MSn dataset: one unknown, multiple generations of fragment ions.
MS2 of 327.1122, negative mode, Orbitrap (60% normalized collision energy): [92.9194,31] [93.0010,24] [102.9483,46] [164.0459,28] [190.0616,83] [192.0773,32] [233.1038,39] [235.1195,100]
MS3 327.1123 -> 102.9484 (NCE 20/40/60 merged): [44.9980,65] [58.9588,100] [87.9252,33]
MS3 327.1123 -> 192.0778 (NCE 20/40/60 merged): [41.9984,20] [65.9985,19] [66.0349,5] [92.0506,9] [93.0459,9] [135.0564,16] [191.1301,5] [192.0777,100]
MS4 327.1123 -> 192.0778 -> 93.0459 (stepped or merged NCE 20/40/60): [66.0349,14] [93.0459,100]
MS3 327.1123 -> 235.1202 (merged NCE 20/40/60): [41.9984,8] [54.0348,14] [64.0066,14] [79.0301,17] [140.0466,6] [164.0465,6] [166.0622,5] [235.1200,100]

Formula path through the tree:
C13H19N4O4S- -(C4H9NO2S)-> C9H10N3O2-
C13H19N4O4S- -(C2H4O2S)-> C11H15N4O2-
Q: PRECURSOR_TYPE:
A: [M-H]-
Q: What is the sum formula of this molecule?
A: C13H20N4O4S
Q: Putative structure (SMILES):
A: CCS(=O)(=O)N1CC2CN(c3cc(=O)n(C)c(=O)[nH]3)CC2C1
